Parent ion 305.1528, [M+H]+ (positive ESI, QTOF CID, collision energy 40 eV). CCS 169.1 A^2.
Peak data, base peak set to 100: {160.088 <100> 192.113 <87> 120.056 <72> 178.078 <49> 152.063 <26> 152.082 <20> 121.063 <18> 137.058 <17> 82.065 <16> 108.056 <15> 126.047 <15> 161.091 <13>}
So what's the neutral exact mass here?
304.1448
Ion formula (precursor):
C14H18FN6O+
Assign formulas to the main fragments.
192.113 C10H14N3O+; 178.078 C9H9FN3+; 152.082 C7H10N3O+; 152.063 C7H7FN3+; 126.047 C5H5FN3+; 120.056 C6H6N3+; 108.056 C5H6N3+; 82.065 C5H8N+
Proposed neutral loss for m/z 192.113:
C4H4FN3
What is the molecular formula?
C14H17FN6O
Ring/double-bond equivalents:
9
Can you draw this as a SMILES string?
n1cc(F)cnc1NCC1CC(OC)CN1c1ccncn1
